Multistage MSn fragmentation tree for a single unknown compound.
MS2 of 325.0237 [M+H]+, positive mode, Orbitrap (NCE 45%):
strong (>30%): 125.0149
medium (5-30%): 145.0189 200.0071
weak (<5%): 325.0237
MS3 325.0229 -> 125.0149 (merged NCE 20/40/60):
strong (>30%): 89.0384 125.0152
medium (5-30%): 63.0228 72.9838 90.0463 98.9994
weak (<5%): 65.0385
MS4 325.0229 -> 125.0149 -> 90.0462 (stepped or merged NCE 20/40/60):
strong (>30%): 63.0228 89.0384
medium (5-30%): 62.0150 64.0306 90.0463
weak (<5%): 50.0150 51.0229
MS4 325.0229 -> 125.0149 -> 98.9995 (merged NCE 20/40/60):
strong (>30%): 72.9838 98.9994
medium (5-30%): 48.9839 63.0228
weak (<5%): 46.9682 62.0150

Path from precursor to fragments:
C14H14ClN2OS2+ -(C7H8N2OS2)-> C7H6Cl+ -(Cl)-> C7H6+
C14H14ClN2OS2+ -(C7H8N2OS2)-> C7H6Cl+ -(C2H2)-> C5H4Cl+
Which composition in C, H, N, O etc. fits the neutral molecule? C14H13ClN2OS2. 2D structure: Cn1c(SCc2ccccc2Cl)nc2c(c1=O)SCC2.
